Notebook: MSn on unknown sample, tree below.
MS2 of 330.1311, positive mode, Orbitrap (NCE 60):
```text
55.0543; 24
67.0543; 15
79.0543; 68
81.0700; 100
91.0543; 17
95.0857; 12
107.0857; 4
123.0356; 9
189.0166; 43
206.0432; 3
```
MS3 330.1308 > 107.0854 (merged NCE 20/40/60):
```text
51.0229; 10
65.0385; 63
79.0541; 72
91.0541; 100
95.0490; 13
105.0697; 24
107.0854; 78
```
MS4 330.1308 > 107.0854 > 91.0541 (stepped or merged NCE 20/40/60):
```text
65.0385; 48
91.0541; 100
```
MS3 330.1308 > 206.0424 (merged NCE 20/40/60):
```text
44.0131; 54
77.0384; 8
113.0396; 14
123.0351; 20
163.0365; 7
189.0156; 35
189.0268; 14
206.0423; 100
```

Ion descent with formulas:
C16H19F3NO3+ -(C8H8F3NO3)-> C8H11+ -(CH4)-> C7H7+
C16H19F3NO3+ -(C8H12O)-> C8H7F3NO2+
What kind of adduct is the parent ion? [M+H]+. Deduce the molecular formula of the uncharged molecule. C16H18F3NO3. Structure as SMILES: O=C(NC1CCC12CCOCC2)c1cccc(OC(F)(F)F)c1.
